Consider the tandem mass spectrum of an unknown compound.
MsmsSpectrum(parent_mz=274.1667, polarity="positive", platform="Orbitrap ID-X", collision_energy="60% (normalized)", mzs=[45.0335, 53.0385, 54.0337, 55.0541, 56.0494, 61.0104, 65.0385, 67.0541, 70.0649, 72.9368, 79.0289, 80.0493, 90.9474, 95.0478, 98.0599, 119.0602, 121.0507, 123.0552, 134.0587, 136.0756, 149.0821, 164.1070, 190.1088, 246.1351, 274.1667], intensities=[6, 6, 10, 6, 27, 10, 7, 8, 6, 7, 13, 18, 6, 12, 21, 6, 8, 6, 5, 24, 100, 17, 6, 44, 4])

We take [M+H]+, so the intact neutral weighs 274.1667 - 1.0073 = 273.1594 Da.
Of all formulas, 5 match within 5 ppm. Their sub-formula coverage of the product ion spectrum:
C14H19N5O +1.7 ppm, 94%
C11H20FN5O2 -2.5 ppm, 49%
C14H27NS2 +3.4 ppm, 26%
C12H24N3O2P -4.4 ppm, 49%
Consensus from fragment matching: C14H19N5O (+1.7 ppm error, RDBE 8).
Candidate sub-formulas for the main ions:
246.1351 C12H16N5O+, loss of ethylene (C2H4)
149.0821 C7H9N4+, loss of C7H11NO
98.0599 C5H8NO+, loss of C9H12N4
80.0493 C5H6N+, loss of C9H14N4O
67.0541 C5H7+, loss of C9H13N5O
56.0494 C3H6N+, loss of C11H14N4O
54.0337 C3H4N+, loss of C11H16N4O
Possible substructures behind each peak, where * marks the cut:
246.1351 *c1nnc2ccc(N3CCOC4(CCC4)C3)nn12
149.0821 *c1ccc2nnc(CC)n2n1
67.0541 *CC1(*)CCC1
Answer: C14H19N5O, CCc1nnc2ccc(N3CCOC4(CCC4)C3)nn12
A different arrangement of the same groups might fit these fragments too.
